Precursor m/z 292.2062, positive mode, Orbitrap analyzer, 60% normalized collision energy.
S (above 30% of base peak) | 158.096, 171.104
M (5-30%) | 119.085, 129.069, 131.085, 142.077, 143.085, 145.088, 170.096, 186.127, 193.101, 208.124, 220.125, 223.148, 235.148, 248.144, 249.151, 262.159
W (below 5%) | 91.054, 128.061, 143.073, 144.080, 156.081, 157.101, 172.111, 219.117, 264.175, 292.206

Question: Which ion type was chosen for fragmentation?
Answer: [M+H-H2O]+
Question: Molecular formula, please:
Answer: C21H27NO
Question: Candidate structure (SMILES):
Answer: Cc1cc(C)cc(C(O)(c2cc(C)cc(C)c2)C2CCCN2)c1
